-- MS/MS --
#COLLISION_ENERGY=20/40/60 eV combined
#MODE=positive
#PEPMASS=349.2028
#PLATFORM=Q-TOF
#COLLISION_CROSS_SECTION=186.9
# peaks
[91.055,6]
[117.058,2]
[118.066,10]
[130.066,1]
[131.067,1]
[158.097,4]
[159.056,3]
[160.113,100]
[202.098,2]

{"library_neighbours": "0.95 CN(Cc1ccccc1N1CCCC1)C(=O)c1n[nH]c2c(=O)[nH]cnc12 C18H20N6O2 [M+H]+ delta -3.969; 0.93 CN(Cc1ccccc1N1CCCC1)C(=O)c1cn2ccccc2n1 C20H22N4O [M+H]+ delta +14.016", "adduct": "[M+H]+", "neutral_mass": "348.1950", "candidate_formulas": "C21H24N4O (+1.5 ppm), C17H29FO6 (+2.0 ppm), C13H28F4N4S (-4.5 ppm), C19H34Cl2O (-9.0 ppm), C13H25FN6O4 (+9.7 ppm); 35 CHNOPSFCl formulas within 10 ppm", "formula": "C21H24N4O", "smiles": "Cc1ccn2cc(C(=O)N(C)Cc3ccccc3N3CCCC3)nc2c1"}
